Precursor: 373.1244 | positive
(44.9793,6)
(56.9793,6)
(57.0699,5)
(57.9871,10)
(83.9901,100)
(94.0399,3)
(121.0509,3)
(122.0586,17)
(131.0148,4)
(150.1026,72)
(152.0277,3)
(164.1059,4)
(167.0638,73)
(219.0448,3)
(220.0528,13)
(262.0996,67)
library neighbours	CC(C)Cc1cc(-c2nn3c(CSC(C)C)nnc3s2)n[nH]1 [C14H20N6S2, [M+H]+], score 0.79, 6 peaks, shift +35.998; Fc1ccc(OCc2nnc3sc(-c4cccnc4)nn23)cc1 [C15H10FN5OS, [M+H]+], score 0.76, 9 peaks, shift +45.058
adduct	[M+H]+
formula	C17H17FN6OS
fragments	57.0699 C4H9+
diagnostic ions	57.0699 = butyl cation
name	4-fluorophenyl [6-(3-isobutyl-1H-pyrazol-5-yl)[1,2,4]triazolo[3,4-b][1,3,4]thiadiazol-3-yl]methyl ether
smiles	CC(C)Cc1cc(-c2nn3c(COc4ccc(F)cc4)nnc3s2)n[nH]1
instrument	Orbitrap ID-X
collision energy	NCE 60
